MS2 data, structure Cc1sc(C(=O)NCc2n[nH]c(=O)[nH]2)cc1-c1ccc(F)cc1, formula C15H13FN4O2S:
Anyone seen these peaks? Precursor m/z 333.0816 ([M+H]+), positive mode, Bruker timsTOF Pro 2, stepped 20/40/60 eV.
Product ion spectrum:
127.055 [4]  133.045 [2]  146.053 [6]  147.061 [33]  191.033 [2]  219.028 [100]  221.025 [6]  333.081 [3]
Collision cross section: 183.3
